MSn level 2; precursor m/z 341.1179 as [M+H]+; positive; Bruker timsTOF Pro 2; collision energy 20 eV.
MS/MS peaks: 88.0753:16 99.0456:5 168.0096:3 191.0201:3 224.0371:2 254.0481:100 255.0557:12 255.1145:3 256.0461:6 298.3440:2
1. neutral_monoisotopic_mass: 340.1093
2. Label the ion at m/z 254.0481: C11H12NO4S+
3. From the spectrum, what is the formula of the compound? C15H20N2O5S
4. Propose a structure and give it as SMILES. O=C(Nc1ccccc1S(=O)(=O)N1CCOCC1)C1CCOC1
